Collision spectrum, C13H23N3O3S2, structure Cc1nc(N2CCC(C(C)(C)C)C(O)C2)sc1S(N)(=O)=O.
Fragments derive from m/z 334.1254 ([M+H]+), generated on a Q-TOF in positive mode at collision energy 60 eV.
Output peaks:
strong (>30%): 206.0063 203.9904
medium (5-30%): 98.0064 178.9952 113.0176 125.0176 126.0251 258.0369 152.0404 244.0217 232.0229 151.0331 99.0139 127.0324 161.9683 100.0222
